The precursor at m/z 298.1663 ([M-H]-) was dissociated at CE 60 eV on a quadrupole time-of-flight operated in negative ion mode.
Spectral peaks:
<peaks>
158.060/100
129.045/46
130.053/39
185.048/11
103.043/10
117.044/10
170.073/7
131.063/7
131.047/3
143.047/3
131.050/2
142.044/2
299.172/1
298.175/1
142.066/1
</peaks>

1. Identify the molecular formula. C16H21N5O
2. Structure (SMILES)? O=C(CCC1CCNCC1)Nc1ccc(-c2ncn[nH]2)cc1
